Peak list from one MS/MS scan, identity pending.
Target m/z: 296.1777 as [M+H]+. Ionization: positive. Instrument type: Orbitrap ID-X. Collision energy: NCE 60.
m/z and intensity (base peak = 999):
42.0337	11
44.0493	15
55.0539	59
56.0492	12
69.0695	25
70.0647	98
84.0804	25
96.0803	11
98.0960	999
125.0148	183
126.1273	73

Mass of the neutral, [M+H]+ basis: 296.1777 - 1.0073 = 295.1704 Da
Formula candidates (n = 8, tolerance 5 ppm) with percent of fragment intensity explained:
C17H26ClNO +0.4 ppm, 100%
C8H22FN9S +0.4 ppm, 88%
C16H26NO2P +1.0 ppm, 100%
C15H22FN3O2 +2.8 ppm, 100%
Tie-break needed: C17H26ClNO = C16H26NO2P on fragment coverage. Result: C17H26ClNO (+0.4 ppm, RDBE 5).
Diagnostic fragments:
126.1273 C8H16N+, loss of C9H11ClO
125.0148 C7H6Cl+, loss of C10H21NO; chlorobenzyl
98.0960 C6H12N+, loss of C11H15ClO
70.0647 C4H8N+, loss of C13H19ClO
55.0539 C4H7+, loss of C13H20ClNO
Fragment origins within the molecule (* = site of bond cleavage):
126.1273 *CCCN1CCCCC1
125.0148 *Cc1ccc(Cl)cc1
98.0960 *CN1CCCCC1
Assign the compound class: Benzenoids > Benzene and substituted derivatives > Halobenzenes
On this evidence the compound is Pitolisant (C17H26ClNO), SMILES Clc1ccc(CCCOCCCN2CCCCC2)cc1.
